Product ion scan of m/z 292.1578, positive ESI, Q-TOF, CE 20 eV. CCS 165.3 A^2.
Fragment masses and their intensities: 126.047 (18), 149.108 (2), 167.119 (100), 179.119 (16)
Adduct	[M+H]+
Formula	C14H18FN5O
Name	rac-N-{[(2R,3S)-2-(1-ethyl-1H-pyrazol-4-yl)oxolan-3-yl]methyl}-5-fluoropyrimidin-2-amine
Smiles	CCn1cc(C2OCCC2CNc2ncc(F)cn2)cn1
